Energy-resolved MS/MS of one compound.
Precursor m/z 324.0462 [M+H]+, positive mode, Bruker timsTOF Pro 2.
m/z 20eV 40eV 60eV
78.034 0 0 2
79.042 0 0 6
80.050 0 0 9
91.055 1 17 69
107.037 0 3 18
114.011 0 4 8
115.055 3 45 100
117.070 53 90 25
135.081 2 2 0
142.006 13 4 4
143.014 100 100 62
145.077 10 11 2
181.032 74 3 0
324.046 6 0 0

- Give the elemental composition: C15H14ClNO3S
- Deduced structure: O=S(=O)(Nc1c(O)cccc1Cl)c1ccc2c(c1)CCC2
